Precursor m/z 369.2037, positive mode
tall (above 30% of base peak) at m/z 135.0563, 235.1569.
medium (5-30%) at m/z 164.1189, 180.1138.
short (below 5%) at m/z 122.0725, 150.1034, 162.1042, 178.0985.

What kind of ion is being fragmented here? [M+H]+
Monoisotopic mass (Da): 368.1961
Possible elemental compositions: C19H24N6O2 (+0.9 ppm), C11H25FN8O5 (+8.8 ppm), C18H31F3O2S (-8.9 ppm); 55 CHNOPSFCl formulas within 10 ppm
Which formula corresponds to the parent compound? C19H24N6O2
MS2 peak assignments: 235.1569 C12H19N4O+, 180.1138 C9H14N3O+, 164.1189 C9H14N3+, 150.1034 C8H12N3+, 135.0563 C7H7N2O+
Any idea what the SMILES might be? Cc1cc(NC(=O)N2CCOC(c3ccnc(N4CCCC4)n3)C2)ccn1
Which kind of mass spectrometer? Bruker timsTOF Pro 2
Collision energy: 20/40/60 eV combined
Collision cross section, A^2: 186.2
